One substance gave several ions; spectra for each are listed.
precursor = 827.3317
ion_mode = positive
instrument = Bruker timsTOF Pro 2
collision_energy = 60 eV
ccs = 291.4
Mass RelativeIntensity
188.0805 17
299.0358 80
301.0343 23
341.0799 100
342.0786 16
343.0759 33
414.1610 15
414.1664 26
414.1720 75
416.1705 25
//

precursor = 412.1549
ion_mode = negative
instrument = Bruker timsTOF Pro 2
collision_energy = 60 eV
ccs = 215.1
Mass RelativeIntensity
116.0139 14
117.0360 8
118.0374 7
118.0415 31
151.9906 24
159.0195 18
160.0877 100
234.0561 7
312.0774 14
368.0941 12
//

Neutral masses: 413.1622 from 827.3317 as [2M+H]+; 413.1622 from 412.1549 as [M-H]-.
Formula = C21H24ClN5O2
Fragments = from the [M-H]- precursor, 160.0877 C9H10N3-; 159.0195 C8H3N2O2-; 151.9906 C7H3ClNO-; 118.0415 C6H4N3-; 116.0139 C7H2NO-
Smiles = N(C(=O)c1cnc2c(cnn2C(C)C)c1)c1ccc(C(=O)NCC(C)C)c(Cl)c1
